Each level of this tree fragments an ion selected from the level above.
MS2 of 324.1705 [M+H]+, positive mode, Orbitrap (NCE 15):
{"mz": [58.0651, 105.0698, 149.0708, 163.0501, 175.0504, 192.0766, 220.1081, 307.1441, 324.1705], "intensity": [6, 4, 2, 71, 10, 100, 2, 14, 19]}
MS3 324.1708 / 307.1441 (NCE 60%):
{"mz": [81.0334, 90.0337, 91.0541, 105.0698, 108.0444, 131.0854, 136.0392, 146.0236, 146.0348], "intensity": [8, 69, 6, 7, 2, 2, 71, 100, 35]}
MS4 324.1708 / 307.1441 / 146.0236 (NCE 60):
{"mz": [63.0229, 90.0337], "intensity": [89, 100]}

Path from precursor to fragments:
C19H22N3O2+, minus H3N gives C19H19N2O2+, minus C11H15N gives C8H4NO2+
MolecularFormula: C19H21N3O2
Putative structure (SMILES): CC1(C)CN(C(=O)Nc2cccc(C(N)=O)c2)C1c1ccccc1
